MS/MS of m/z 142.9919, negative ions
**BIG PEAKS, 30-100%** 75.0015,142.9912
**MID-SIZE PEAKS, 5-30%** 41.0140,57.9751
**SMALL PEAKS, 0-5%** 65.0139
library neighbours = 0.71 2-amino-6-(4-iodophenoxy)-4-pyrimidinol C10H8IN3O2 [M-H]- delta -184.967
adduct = [M-H]-
neutral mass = 143.9993
formula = C4H4N2O2S
fragments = 75.0015 CH3N2S-; 57.9751 CNS-; 41.0140 CHN2-
smiles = C1(=O)CC(=O)NC(S)=N1
name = 2-THIOBARBITURIC ACID
instrument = Orbitrap ID-X
collision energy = merged NCE 20/45/60
